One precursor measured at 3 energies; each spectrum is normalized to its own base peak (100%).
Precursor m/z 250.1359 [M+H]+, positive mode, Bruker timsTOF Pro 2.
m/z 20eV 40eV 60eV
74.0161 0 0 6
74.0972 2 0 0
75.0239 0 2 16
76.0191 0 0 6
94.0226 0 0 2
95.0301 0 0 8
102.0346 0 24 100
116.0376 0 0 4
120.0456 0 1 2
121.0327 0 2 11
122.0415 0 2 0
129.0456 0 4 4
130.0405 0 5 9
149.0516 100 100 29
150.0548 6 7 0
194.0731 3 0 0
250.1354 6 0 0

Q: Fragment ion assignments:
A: 149.0516 C8H6FN2+, 121.0327 C7H4FN+
Q: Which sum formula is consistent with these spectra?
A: C13H16FN3O
Q: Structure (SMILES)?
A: CCC(C)NC(=O)CNc1ccc(C#N)cc1F
